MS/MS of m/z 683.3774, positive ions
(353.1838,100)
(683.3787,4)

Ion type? [2M+Na]+. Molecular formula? C19H26N2O3. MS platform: Bruker timsTOF Pro 2. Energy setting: 20/40/60 eV combined. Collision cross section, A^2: 279.8.
